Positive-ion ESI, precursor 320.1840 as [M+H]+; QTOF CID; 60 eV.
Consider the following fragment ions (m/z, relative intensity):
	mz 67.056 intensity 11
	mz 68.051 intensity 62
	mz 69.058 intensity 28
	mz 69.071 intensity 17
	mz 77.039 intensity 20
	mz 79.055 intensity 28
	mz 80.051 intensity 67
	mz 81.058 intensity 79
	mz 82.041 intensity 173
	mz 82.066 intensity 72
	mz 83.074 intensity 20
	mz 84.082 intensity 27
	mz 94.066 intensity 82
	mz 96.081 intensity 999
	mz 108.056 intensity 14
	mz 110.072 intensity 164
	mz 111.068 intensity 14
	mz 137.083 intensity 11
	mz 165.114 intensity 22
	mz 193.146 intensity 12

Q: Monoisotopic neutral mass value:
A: 319.1757
Q: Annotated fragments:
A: 110.072 C5H8N3+; 96.081 C6H10N+; 94.066 C6H8N+; 82.066 C5H8N+; 82.041 C3H4N3+; 81.058 C5H7N+; 80.051 C5H6N+; 68.051 C4H6N+
Q: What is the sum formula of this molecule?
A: C14H21N7O2
Q: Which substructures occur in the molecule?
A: ester, methoxy, tertiary amine, piperidine
Q: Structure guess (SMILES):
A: CCn1ncnc1CN1CCCC(n2cc(C(=O)OC)nn2)C1
